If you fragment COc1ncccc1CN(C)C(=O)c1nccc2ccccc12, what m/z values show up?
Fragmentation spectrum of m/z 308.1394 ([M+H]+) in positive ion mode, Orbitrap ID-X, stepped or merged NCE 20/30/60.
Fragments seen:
53.038 2
65.038 5
92.049 9
94.065 14
110.060 81
122.060 100
149.059 3
308.139 6
